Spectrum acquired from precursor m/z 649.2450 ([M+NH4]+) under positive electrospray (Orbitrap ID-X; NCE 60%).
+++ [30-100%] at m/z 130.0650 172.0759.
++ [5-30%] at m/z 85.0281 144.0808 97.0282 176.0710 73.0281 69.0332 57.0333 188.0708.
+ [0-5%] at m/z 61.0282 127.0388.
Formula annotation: C27H37NO16
What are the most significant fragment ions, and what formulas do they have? 176.0710 C10H10NO2+, 172.0759 C11H10NO+, 144.0808 C10H10N+, 130.0650 C9H8N+, 97.0282 C5H5O2+, 85.0281 C4H5O2+, 73.0281 C3H5O2+, 69.0332 C4H5O+
Translate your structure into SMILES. O=C(O)Cc1cn(C2OCC(OC3OC(CO)C(O)C(O)C3O)C(O)C2OC2OC(CO)C(O)C(O)C2O)c2ccccc12
